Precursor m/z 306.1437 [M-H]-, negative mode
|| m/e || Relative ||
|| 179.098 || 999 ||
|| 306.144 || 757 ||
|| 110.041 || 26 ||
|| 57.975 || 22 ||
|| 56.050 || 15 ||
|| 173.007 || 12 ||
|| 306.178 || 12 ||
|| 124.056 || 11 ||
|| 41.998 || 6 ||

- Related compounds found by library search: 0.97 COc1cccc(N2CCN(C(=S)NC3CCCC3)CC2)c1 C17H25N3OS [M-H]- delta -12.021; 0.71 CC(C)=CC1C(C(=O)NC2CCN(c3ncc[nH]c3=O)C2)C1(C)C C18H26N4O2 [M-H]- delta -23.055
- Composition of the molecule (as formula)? C16H22FN3S
- Putative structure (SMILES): c1cc(N2CCN(C(=S)NC3CCCC3)CC2)ccc1F
- MS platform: Orbitrap ID-X
- CE: stepped or merged NCE 20/30/60
